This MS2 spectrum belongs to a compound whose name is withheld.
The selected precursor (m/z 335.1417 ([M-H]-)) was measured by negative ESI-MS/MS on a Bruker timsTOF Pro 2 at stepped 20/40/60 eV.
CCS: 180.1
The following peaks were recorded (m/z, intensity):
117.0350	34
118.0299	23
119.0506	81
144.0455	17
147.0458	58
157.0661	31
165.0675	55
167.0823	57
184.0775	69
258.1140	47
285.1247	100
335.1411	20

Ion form [M-H]-; neutral M computed as 335.1417 + 1.0073 = 336.1490.
Of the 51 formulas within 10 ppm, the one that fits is C17H21FN2O4 (+1.3 ppm, RDBE 8).
Assigned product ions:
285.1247 C16H17N2O3-, loss of CH3FO
258.1140 C15H16NO3-, loss of C2H4FNO
167.0823 C8H11N2O2-, loss of C9H9FO2
165.0675 C8H9N2O2-, loss of C9H11FO2
119.0506 C8H7O-, loss of C9H13FN2O3
Assign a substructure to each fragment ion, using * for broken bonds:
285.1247 *CCN1CC(C(=O)NC2(c3ccccc3*)COC2)CC1=O
Correct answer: COCCN1CC(C(=O)NC2(c3ccccc3F)COC2)CC1=O with formula C17H21FN2O4
